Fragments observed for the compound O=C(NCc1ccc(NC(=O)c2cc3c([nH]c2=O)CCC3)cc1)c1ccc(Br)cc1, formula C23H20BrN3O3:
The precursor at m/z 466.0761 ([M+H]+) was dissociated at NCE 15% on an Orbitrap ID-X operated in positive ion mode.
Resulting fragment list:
intense (above 30% of base peak): 267.113 [C16H15N2O2+] | moderate (5-30%): 180.066, 255.113 [C15H15N2O2+] | faint (below 5%): 106.065 [C7H8N+], 162.056
